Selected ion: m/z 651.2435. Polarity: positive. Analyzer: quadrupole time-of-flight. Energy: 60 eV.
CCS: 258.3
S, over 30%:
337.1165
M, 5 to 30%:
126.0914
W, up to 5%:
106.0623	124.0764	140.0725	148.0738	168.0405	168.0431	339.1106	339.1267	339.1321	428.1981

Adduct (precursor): [2M+Na]+. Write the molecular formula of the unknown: C17H18N2O4. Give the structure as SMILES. O=C(O)CC1CCCN(C(=O)c2cc(-c3ccccc3)on2)C1.
